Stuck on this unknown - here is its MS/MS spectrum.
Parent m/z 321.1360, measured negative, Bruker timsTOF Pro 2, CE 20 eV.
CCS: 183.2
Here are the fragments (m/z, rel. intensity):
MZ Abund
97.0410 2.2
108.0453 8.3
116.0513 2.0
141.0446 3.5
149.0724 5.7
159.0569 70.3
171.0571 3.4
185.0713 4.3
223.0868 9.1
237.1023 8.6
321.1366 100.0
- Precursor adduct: [M-H-H2O]-
- Provide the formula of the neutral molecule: C18H20N4O3
- Top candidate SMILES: Cc1noc(CC2(O)CCCN(C(=O)c3cccc4cc[nH]c34)C2)n1
- Assigned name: 1-(1H-indole-7-carbonyl)-3-[(3-methyl-1,2,4-oxadiazol-5-yl)methyl]piperidin-3-ol
